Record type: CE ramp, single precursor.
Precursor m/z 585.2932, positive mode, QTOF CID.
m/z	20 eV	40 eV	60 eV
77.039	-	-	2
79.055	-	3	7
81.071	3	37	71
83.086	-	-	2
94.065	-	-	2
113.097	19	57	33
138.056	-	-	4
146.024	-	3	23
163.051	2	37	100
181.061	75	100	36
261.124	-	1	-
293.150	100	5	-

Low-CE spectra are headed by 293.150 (C15H21N2O4+); high-CE spectra are headed by 163.051 (C8H7N2O2+).
- Which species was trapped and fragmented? [2M+H]+
- Which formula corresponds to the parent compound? C15H20N2O4
- Top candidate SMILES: COC1CCCCC1OC(=O)c1cccc(NC(N)=O)c1
